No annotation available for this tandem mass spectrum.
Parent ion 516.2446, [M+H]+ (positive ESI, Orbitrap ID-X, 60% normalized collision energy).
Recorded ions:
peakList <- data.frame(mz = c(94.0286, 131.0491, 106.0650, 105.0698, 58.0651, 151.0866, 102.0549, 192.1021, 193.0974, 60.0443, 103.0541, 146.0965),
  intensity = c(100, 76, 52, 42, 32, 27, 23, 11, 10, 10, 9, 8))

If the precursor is [M+H]+, then M = 516.2446 - 1.0073 = 515.2373 Da.
A 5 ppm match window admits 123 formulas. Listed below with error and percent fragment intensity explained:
C20H34ClN9O5 +0.4 ppm, 100%
C19H34N9O6P +0.7 ppm, 100%
C25H33N5O7 -1.3 ppm, 100%
C21H29F4N9O2 -1.4 ppm, 100%
Fragment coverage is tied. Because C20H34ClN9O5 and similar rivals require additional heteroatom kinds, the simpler C25H33N5O7 is chosen (-1.3 ppm; RDBE 12).
Fragment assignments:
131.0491 C9H7O+, loss of C16H27N5O6
106.0650 C7H8N+, loss of C18H26N4O7
105.0698 C8H9+, loss of C17H25N5O7
94.0286 C5H4NO+, loss of C20H30N4O6
58.0651 C3H8N+, loss of C22H26N4O7
Give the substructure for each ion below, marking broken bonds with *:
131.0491 *C(=O)CC(*)c1ccccc1
106.0650 *NC(*)c1ccccc1
105.0698 *CC(*)c1ccccc1
94.0286 *C(=O)c1ccc[nH]1
The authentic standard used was Asterinin D, C25H33N5O7, SMILES CCC(NC(=O)CC(NC(=O)C(CO)NC(=O)C(CC)NC(=O)c1ccc[nH]1)c1ccccc1)C(=O)O.
Q: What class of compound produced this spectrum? Organic acids and derivatives > Peptidomimetics > Hybrid peptides
